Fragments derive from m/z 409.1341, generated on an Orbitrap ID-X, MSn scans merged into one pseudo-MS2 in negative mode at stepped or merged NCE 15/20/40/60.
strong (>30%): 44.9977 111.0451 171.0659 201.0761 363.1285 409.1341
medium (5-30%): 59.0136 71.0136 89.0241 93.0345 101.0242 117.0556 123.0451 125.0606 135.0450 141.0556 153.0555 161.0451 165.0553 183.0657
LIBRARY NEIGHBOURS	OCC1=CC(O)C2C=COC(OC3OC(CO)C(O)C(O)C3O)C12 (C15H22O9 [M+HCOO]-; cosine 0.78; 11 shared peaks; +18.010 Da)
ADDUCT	[M+HCOO]-
NEUTRAL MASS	364.1369
CANDIDATE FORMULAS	C14H19F3N4O4 (+0.2 ppm), C15H24O10 (-2.9 ppm), C18H27Cl2FO2 (-3.6 ppm), C13H17FN10S (+4.6 ppm); 51 CHNOPSFCl formulas within 5 ppm
FORMULA	C15H24O10
FRAGMENTS	363.1285 C15H23O10-; 201.0761 C9H13O5-; 171.0659 C8H11O4-; 111.0451 C6H7O2-; 44.9977 CHO2-
CLASS	Organooxygen compounds
GROUPS	alcohol; glycoside; epoxide
NAME	Dihydrocatalpol
SMILES	OCC1OC(OC2OCCC3C(O)C4OC4(CO)C23)C(O)C(O)C1O
